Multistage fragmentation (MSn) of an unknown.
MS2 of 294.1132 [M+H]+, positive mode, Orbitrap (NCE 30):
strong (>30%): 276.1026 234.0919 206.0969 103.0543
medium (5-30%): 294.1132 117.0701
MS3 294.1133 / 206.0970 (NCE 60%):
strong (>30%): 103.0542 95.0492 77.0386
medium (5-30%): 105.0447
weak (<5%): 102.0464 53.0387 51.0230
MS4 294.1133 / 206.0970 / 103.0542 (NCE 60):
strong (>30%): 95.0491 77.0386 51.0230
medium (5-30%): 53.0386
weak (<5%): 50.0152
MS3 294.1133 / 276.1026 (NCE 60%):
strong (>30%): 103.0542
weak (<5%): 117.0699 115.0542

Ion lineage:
C18H16NO3+, minus C3H4O3 gives C15H12N+
C18H16NO3+, minus H2O gives C18H14NO2+
formula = C18H15NO3
name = oxaprozin
smiles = c1cccc(-c2nc(CCC(=O)O)oc2-c2ccccc2)c1
